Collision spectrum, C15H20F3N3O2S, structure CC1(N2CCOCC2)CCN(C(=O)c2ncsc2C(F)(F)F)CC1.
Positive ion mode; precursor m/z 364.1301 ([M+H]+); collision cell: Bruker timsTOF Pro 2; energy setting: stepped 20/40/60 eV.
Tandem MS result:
mz 179.9730 intensity 100 C5HF3NOS+
mz 88.0763 intensity 71 C4H10NO+
mz 364.1303 intensity 41 C15H21F3N3O2S+
mz 208.9999 intensity 30 C6H4F3N2OS+
mz 277.0621 intensity 29 C11H12F3N2OS+
mz 81.0705 intensity 16 C6H9+
mz 196.9998 intensity 11 C5H4F3N2OS+
mz 151.9782 intensity 11 C4HF3NS+
mz 100.0765 intensity 8 C5H10NO+
mz 79.0547 intensity 6 C6H7+
mz 70.0659 intensity 3 C4H8N+
mz 197.9838 intensity 3
